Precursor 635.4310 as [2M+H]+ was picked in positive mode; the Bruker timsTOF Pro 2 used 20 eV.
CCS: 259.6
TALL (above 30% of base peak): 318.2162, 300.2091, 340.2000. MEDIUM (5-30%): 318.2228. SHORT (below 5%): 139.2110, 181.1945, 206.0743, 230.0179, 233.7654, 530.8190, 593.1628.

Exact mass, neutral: 317.2103. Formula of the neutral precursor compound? C18H27N3O2. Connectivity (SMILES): C1CCC(O)C(C2CCCN2C(=O)c2ccnc(NCC)c2)C1.
